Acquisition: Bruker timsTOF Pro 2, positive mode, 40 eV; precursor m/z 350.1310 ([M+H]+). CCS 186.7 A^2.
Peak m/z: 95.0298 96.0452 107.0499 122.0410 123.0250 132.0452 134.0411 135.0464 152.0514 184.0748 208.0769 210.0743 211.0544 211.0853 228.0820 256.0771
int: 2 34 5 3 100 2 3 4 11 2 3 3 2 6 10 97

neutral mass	349.1227
precursor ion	C20H17FN3O2+
fragments	256.0771 C15H11FNO2+, 152.0514 C8H7FNO+, 123.0250 C7H4FO+
formula	C20H16FN3O2
rdbe	14
groups	amide, benzene ring, pyridine, aryl fluoride
smiles	c1ccc(C(=O)NCc2cccc(C(=O)Nc3ccncc3)c2)c(F)c1
